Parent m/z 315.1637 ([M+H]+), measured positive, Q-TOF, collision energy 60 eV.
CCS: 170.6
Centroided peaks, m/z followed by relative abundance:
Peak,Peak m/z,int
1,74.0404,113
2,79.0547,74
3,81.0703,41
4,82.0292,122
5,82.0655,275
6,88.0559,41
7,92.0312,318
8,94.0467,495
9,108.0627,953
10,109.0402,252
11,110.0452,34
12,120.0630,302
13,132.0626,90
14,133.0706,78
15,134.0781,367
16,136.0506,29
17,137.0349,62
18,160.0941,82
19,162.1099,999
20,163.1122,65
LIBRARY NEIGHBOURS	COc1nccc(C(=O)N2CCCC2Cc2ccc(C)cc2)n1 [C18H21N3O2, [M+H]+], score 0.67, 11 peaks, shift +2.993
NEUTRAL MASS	314.1554
CANDIDATE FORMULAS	C15H24FN2O2P (+1.5 ppm), C14H20F2N4O2 (+3.2 ppm), C14H23FN4OS (-3.9 ppm), C8H23ClN8O3 (-5.5 ppm), C19H20F2N2 (-9.6 ppm); 32 CHNOPSFCl formulas within 10 ppm
FORMULA	C14H20F2N4O2
FRAGMENTS	162.1099 C8H14F2N+; 134.0781 C6H10F2N+; 120.0630 C5H8F2N+; 109.0402 C5H5N2O+; 108.0627 C4H8F2N+; 94.0467 C3H6F2N+; 92.0312 C3H4F2N+; 82.0655 C5H8N+
SMILES	COc1cc(C(=O)NCC2CCN(CC(F)F)CC2)ncn1
NAME	N-{[1-(2,2-difluoroethyl)piperidin-4-yl]methyl}-6-methoxypyrimidine-4-carboxamide
